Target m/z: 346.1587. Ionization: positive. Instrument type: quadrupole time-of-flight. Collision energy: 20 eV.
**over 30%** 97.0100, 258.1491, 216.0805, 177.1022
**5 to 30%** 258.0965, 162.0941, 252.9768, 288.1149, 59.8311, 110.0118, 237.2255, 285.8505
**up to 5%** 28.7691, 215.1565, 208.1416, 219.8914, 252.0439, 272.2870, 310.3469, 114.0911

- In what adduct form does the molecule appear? [M+H]+
- Assigned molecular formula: C18H23N3O2S
- Best-matching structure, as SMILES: CCN(Cc1cccs1)C(=O)NC(C)c1cccc(NC(C)=O)c1
